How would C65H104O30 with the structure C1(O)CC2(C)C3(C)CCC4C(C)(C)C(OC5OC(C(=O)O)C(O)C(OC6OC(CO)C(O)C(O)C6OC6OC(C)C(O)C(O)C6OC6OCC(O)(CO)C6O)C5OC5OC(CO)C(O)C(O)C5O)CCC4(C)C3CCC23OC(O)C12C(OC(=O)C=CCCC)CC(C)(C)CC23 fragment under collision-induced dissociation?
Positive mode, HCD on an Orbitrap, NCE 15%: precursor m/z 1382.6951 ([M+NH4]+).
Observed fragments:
strong (>30%): 339.0924 309.1177 [C12H21O9+] 551.4095 [C36H55O4+]
medium (5-30%): 163.0601 [C6H11O5+] 437.3413 321.0821 419.3321
